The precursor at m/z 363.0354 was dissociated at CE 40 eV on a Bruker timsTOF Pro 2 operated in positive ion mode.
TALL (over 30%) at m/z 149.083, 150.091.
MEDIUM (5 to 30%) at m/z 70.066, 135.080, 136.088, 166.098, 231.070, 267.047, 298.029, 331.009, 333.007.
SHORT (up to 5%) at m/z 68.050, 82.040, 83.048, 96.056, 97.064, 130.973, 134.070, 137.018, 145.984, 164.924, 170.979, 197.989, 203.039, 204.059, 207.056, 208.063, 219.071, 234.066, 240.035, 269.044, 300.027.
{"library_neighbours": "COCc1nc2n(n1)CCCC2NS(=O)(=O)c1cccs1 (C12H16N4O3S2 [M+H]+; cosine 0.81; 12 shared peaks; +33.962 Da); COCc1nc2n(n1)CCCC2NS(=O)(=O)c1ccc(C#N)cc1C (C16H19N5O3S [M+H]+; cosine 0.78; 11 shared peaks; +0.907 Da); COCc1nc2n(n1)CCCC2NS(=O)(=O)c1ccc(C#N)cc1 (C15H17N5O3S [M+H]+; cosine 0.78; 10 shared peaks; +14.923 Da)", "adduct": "[M+H]+", "formula": "C12H15ClN4O3S2", "fragments": "331.009 C11H12ClN4O2S2+; 298.029 C11H12N3O3S2+; 166.098 C8H12N3O+; 82.040 C3H4N3+; 70.066 C4H8N+", "rdbe": "7", "smiles": "COCc1nc2n(n1)CCCC2NS(=O)(=O)c1ccc(Cl)s1", "name": "5-chloro-N-[2-(methoxymethyl)-5H,6H,7H,8H-[1,2,4]triazolo[1,5-a]pyridin-8-yl]thiophene-2-sulfonamide"}
